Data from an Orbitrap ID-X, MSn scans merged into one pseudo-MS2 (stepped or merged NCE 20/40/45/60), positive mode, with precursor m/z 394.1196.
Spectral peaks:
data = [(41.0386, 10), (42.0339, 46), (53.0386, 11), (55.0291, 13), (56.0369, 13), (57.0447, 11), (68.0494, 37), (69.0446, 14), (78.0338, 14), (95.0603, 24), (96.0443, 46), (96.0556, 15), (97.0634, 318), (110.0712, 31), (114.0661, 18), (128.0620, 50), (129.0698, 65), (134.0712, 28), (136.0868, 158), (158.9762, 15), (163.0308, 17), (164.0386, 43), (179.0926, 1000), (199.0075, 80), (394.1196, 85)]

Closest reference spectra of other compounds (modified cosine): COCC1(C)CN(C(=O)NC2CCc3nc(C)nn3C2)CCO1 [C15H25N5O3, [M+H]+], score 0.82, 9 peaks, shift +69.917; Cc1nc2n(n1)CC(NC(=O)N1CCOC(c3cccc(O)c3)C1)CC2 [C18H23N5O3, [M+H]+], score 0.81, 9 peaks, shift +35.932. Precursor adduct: [M+H]+. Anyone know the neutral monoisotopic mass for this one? 393.1123. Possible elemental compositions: C18H21Cl2N5O (0.0 ppm), C11H14F3N9O4 (+0.6 ppm), C13H23N5O5S2 (-4.4 ppm); 77 CHNOPSFCl formulas within 5 ppm. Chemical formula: C18H21Cl2N5O. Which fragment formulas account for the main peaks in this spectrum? 199.0075 C10H9Cl2+; 179.0926 C8H11N4O+; 136.0868 C7H10N3+; 129.0698 C10H9+; 128.0620 C10H8+; 97.0634 C4H7N3+; 96.0443 C5H6NO+; 42.0339 C2H4N+. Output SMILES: Cc1nc2n(n1)CC(NC(=O)N1CCCC1c1ccc(Cl)c(Cl)c1)CC2.
